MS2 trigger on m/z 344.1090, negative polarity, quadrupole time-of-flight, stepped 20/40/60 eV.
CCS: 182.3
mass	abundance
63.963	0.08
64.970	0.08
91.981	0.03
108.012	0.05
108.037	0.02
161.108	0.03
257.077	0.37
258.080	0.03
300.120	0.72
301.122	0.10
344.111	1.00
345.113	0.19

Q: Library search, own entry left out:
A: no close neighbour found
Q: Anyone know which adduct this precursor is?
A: [M-H]-
Q: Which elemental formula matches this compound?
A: C14H20FN3O4S
Q: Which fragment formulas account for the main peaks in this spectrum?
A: 300.120 C13H19FN3O2S-; 257.077 C11H14FN2O2S-; 108.012 C2H6NO2S-; 64.970 HO2S-; 63.963 O2S-
Q: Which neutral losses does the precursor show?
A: CO2 (carbon dioxide) to 300.120
Q: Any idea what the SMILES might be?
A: CN(C)S(=O)(=O)N1CCN(Cc2ccc(C(=O)O)cc2F)CC1
